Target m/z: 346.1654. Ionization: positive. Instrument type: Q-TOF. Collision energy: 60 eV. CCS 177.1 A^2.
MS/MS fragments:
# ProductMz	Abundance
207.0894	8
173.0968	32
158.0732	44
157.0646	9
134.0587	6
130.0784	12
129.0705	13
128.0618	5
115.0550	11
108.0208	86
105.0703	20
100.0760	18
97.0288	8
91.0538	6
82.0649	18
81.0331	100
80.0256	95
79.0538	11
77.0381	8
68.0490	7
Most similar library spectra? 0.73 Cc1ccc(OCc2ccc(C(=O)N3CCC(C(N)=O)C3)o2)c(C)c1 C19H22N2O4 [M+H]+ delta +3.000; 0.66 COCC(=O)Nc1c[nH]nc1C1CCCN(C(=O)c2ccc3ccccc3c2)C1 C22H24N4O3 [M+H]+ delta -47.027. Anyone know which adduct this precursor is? [M+H]+. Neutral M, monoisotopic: 345.1576. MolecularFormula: C19H23NO5. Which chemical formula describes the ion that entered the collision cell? C19H24NO5+. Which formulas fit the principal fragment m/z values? 108.0208 C6H4O2+; 81.0331 C5H5O+; 80.0256 C5H4O+. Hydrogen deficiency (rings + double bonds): 9. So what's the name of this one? 1-{5-[(2,4-dimethylphenoxy)methyl]furan-2-carbonyl}-5-(hydroxymethyl)pyrrolidin-3-ol. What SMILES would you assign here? Cc1ccc(OCc2ccc(C(=O)N3CC(O)CC3CO)o2)c(C)c1.
